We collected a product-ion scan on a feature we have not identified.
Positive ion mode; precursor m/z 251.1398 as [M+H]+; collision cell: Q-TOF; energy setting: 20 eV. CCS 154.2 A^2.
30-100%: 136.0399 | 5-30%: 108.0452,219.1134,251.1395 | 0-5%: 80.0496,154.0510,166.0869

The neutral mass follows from [M+H]+ as 251.1398 - 1.0073 = 250.1325 Da.
10 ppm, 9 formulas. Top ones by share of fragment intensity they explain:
C13H18N2O3 +3.1 ppm, 100%
C11H23O4P -3.5 ppm, 13%
C8H19ClN6O +6.5 ppm, 80%
C7H19N6O2P +7.2 ppm, 16%
The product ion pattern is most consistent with C13H18N2O3 (mass error +3.1 ppm, RDBE 6).
Main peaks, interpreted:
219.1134 C12H15N2O2+, loss of methanol (CH4O)
136.0399 C7H6NO2+, loss of C6H13NO
108.0452 C6H6NO+, loss of C7H13NO2
80.0496 C5H6N+, loss of C8H13NO3
Fragment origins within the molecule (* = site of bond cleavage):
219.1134 *CCN(C(=O)c1ncoc1C1CC1)C1CC1
136.0399 *C(=O)c1ncoc1C1CC1
108.0452 *c1ncoc1C1CC1
80.0496 *CCN(*)C1CC1
Compound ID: N,5-dicyclopropyl-N-(2-methoxyethyl)-1,3-oxazole-4-carboxamide; molecular formula C13H18N2O3; SMILES COCCN(C(=O)c1ncoc1C1CC1)C1CC1
